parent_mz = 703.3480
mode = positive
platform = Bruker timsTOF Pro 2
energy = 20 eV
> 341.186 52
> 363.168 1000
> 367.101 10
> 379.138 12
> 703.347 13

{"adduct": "[2M+Na]+", "neutral_mass": "340.1787", "formula": "C20H24N2O3"}
